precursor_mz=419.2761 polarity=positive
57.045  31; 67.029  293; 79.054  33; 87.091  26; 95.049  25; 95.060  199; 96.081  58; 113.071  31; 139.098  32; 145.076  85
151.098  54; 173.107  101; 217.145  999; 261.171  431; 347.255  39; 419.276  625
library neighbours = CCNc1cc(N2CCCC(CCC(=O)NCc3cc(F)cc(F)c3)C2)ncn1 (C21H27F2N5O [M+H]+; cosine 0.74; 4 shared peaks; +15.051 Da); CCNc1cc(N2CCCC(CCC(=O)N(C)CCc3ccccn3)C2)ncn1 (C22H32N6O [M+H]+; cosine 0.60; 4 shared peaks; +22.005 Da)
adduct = [M+H]+
neutral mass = 418.2692
formula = C21H34N6O3
groups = amide; carbamate; piperidine; piperazine; pyrimidine
name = ethyl 4-(3-{1-[6-(ethylamino)pyrimidin-4-yl]piperidin-3-yl}propanoyl)piperazine-1-carboxylate
smiles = CCNc1cc(N2CCCC(CCC(=O)N3CCN(C(=O)OCC)CC3)C2)ncn1
instrument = Orbitrap ID-X, MSn scans merged into one pseudo-MS2
collision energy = merged NCE 20/40/60
